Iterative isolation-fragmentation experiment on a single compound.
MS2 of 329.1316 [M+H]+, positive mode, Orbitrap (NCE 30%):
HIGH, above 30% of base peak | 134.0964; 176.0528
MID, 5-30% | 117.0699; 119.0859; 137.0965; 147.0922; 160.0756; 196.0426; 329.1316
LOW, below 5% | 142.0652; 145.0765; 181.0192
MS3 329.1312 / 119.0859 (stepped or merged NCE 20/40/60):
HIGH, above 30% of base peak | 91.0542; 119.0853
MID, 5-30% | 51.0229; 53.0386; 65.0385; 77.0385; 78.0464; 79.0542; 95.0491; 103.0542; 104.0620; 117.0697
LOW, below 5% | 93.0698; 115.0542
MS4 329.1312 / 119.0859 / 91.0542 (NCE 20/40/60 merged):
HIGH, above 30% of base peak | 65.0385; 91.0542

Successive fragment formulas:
C18H21N2O2S+, minus C9H10N2O2S gives C9H11+, minus C2H4 gives C7H7+
{"formula": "C18H20N2O2S", "name": "N-(2,5-dimethoxyphenyl)-3,4-dihydro-2(1H)-isoquinolinecarbothioamide", "smiles": "c12ccccc1CCN(C(=S)Nc1cc(OC)ccc1OC)C2"}
